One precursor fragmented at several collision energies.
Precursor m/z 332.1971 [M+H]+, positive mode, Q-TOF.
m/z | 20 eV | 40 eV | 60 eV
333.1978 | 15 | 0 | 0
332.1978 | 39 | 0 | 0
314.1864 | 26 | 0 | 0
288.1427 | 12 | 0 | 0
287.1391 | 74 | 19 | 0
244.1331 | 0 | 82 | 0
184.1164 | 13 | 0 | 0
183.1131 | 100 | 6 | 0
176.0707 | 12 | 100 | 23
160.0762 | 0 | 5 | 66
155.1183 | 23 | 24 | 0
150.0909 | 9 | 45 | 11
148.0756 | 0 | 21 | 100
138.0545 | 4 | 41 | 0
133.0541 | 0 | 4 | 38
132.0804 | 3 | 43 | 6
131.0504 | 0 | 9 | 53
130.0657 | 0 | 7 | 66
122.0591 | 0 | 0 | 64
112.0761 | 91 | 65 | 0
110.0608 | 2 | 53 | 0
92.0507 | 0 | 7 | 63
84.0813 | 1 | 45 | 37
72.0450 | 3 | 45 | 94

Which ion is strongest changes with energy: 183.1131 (C9H15N2O2+) at the low end, 148.0756 (C9H10NO+) at the high end.
fragments: 314.1864 C18H24N3O2+; 287.1391 C16H19N2O3+; 244.1331 C15H18NO2+; 183.1131 C9H15N2O2+; 176.0707 C10H10NO2+; 160.0762 C10H10NO+; 155.1183 C8H15N2O+; 150.0909 C9H12NO+
formula: C18H25N3O3
smiles: CN(C)C(=O)N1CCC(C(=O)N2CCCc3cccc(O)c32)CC1
